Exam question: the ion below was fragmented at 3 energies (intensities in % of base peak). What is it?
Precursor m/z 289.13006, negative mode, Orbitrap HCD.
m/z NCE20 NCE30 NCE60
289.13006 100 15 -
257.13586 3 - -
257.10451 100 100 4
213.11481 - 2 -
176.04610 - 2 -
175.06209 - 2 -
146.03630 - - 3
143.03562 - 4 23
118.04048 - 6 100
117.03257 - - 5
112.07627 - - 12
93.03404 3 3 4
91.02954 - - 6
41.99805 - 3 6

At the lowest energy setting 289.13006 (C14H17N4O3-) is the base peak; at the highest, 118.04048 (C6H4N3-) is.
adduct	[M-H]-
fragments	257.10451 C13H13N4O2-, 143.03562 C7H3N4-, 118.04048 C6H4N3-, 112.07627 C6H10NO-
formula	C14H18N4O3
smiles	COC(=O)C(C)(C)CCNC(=O)c1ccnc2nc[nH]c12
